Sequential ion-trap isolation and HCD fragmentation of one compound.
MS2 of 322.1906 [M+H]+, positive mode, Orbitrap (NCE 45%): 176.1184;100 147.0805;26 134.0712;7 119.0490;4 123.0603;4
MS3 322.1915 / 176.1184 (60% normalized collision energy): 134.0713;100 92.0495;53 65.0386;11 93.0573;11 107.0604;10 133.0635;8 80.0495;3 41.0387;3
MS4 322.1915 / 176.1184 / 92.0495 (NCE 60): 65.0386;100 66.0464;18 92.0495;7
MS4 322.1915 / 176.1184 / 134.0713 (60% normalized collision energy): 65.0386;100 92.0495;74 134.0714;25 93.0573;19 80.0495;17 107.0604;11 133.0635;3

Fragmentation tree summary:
C20H24N3O+, minus C10H10O gives C10H14N3+, minus C4H8N2 gives C6H6N+
C20H24N3O+, minus C10H10O gives C10H14N3+, minus C3H6 gives C7H8N3+
- What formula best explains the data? C20H23N3O
- Annotated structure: C=CCc1cccc(CNc2nc3ccccc3n2CCC)c1O
